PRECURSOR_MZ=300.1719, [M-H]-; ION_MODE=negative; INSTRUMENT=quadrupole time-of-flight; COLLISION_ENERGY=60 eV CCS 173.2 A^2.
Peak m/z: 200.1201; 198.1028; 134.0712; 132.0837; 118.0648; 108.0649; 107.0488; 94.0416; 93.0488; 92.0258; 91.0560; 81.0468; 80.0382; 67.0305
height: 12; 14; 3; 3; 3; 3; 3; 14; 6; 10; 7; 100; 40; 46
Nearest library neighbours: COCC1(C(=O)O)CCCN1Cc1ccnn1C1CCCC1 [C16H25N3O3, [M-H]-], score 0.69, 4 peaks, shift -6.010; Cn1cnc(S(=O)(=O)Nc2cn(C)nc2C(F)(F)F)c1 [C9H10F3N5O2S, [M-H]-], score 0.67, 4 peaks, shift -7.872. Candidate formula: C17H23N3O2. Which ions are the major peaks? 81.0468 C4H5N2-, 80.0382 C4H4N2-, 67.0305 C3H3N2-. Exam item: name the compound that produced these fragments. 3-{[(1-ethyl-1H-imidazol-2-yl)methyl][(3-methylphenyl)methyl]amino}propanoic acid. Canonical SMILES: CCn1ccnc1CN(CCC(=O)O)Cc1cccc(C)c1.
